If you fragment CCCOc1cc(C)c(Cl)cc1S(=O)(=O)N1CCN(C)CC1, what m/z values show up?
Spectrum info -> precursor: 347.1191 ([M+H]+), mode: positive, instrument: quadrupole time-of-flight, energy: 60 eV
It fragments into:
major [over 30%]: 77.0386 [C6H5+],99.0925 [C5H11N2+],101.1074 [C5H13N2+],112.0072,160.9818 [C6H6ClOS+]
moderate [5 to 30%]: 70.0653 [C4H8N+],97.0102,98.9991,100.1000 [C5H12N2+],109.0114,110.0176,113.0156 [C6H6Cl+],126.0134,144.9878 [C6H6ClS+]
CCS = 181.0
